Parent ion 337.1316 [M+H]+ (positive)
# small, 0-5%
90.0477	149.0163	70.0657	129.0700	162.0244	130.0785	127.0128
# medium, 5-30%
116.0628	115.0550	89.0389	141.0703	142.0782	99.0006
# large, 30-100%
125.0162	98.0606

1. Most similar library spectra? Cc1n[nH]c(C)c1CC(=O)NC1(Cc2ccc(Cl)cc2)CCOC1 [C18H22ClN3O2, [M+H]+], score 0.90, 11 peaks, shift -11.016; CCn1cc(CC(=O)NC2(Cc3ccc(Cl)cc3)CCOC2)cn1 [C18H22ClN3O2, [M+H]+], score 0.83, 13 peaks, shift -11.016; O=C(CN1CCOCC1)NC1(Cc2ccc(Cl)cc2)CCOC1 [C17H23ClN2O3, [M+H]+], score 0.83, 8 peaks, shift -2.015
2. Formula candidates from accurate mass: C17H21ClN2O3 (+0.8 ppm), C9H18FN8O3P (+5.9 ppm), C10H17F5N4O3 (+6.7 ppm), C12H18F6N2O2 (-8.7 ppm), C12H17N8O2P (+9.3 ppm); 63 CHNOPSFCl formulas within 10 ppm
3. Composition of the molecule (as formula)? C17H21ClN2O3
4. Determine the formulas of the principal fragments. 125.0162 C7H6Cl+; 116.0628 C9H8+; 115.0550 C9H7+; 98.0606 C5H8NO+; 89.0389 C7H5+
5. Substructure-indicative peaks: 125.0162 = chlorobenzyl, 70.0657 = pyrrolinium (proline/pyrrolidine immonium)
6. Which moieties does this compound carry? amide, lactam, benzene ring, aryl chloride
7. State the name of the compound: N-{3-[(4-chlorophenyl)methyl]oxolan-3-yl}-1-methyl-5-oxopyrrolidine-2-carboxamide
8. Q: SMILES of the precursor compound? CN1C(=O)CCC1C(=O)NC1(Cc2ccc(Cl)cc2)CCOC1
9. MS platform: Bruker timsTOF Pro 2
10. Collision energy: 60 eV
11. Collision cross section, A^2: 171.1
